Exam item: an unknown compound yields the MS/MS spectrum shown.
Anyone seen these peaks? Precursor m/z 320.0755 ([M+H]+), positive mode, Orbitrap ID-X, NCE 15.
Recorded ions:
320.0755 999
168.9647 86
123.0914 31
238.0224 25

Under [M+H]+, neutral M equals 320.0755 - 1.0073 = 319.0682 Da.
Allowing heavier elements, C15H18BrN3 fits at -0.6 ppm (RDBE 8).
Here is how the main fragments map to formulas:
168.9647 C7H6Br+, loss of C8H13N3
123.0914 C7H11N2+, loss of C8H8BrN
Assigned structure n1ccn(CC2CN(Cc3ccccc3Br)C2)c1C; molecular formula C15H18BrN3.
